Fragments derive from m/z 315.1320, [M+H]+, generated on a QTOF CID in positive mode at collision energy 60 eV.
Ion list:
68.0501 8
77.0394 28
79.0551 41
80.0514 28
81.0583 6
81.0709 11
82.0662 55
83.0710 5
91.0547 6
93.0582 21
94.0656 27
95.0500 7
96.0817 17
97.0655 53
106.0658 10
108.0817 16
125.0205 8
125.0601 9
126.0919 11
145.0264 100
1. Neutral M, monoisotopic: 314.1242
2. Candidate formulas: C10H23N2O7P (+1.4 ppm), C15H17F3N2O2 (+1.6 ppm), C11H24FN2O3PS (+5.7 ppm), C11H24Cl2N4O2 (-9.3 ppm); 47 CHNOPSFCl formulas within 10 ppm
3. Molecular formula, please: C15H17F3N2O2
4. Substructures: amide; secondary amine; benzene ring; pyrrolidine; aryl fluoride
5. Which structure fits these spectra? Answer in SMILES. N1CC2CCOCC2(C(=O)NCc2c(F)cc(F)cc2F)C1
6. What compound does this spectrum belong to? rac-(3aR,7aR)-N-[(2,4,6-trifluorophenyl)methyl]-octahydropyrano[3,4-c]pyrrole-3a-carboxamide
